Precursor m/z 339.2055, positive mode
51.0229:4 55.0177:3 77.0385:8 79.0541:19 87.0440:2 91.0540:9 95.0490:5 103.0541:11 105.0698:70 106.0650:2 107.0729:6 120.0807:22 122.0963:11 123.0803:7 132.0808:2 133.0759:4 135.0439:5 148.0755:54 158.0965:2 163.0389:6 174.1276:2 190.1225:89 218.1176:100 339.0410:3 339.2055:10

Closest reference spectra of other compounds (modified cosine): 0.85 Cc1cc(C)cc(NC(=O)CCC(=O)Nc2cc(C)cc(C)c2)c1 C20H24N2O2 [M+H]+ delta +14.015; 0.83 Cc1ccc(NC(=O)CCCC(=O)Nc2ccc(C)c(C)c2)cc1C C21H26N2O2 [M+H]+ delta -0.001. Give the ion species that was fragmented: [M+H]+. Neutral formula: C21H26N2O2. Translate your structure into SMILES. Cc1cccc(NC(=O)CCCC(=O)Nc2cccc(C)c2C)c1C. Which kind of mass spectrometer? Orbitrap ID-X, MSn scans merged into one pseudo-MS2. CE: merged NCE 20/30/40/60.
